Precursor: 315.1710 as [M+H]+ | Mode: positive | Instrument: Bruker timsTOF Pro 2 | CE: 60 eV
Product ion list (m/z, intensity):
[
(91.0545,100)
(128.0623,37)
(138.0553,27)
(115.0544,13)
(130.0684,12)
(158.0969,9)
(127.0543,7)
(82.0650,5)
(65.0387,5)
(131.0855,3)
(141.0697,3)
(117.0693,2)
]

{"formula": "C18H22N2O3", "smiles": "CC(C)c1cc(C(=O)N2CCC(CO)(c3ccccc3)C2)no1"}
